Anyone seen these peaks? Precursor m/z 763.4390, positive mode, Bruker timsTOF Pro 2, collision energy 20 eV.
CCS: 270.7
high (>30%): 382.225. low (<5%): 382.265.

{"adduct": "[2M+H]+", "neutral_mass": "381.2165", "formula": "C21H27N5O2"}
